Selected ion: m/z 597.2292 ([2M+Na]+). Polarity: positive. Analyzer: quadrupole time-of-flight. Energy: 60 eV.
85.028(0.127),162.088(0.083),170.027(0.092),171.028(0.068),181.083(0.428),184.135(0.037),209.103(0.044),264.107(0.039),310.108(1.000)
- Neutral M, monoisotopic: 287.1191
- What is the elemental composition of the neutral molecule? C13H21NO4S
- Calculated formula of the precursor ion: C26H42N2NaO8S2+
- Proposed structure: O=C(CCC1CCCCO1)NC1(C(=O)O)CCSC1
